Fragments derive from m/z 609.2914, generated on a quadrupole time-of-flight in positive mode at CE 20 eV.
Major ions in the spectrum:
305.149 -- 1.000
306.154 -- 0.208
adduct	[2M+H]+
neutral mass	304.1423
formula	C16H20N2O4
